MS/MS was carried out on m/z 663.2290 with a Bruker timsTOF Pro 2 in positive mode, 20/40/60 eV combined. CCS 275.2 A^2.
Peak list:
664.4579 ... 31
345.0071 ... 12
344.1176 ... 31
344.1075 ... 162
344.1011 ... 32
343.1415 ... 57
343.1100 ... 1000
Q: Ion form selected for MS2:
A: [2M+Na]+
Q: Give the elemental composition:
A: C16H20N2O3S
